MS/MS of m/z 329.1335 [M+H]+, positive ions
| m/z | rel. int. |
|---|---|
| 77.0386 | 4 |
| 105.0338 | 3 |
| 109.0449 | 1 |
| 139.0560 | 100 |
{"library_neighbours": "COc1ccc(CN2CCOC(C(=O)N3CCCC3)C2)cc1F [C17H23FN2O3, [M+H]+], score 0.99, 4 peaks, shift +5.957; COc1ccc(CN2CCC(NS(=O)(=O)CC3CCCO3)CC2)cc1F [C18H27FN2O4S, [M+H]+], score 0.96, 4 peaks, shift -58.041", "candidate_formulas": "C15H21FN2O3S (+1.6 ppm), C7H17F5N6O3 (-6.1 ppm), C12H25FN2O3S2 (-8.7 ppm); 59 CHNOPSFCl formulas within 10 ppm", "formula": "C15H21FN2O3S", "smiles": "COc1ccc(CN2CCC(S(=O)(=O)NC3CC3)C2)cc1F", "instrument": "Bruker timsTOF Pro 2", "collision_energy": "40 eV", "ccs": "174.8"}
